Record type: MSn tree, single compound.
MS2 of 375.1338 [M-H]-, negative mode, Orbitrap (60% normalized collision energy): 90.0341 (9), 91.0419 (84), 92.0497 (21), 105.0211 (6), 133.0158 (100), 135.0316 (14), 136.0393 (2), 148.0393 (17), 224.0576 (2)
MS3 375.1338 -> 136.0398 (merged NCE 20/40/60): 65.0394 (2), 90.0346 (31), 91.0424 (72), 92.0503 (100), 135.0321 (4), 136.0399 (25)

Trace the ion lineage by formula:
C22H19N2O4- -(C15H13NO2)-> C7H6NO2-
Q: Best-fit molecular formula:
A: C22H20N2O4
Q: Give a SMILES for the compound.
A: COc1cccc(C=NNc2ccccc2C(=O)O)c1OCc1ccccc1
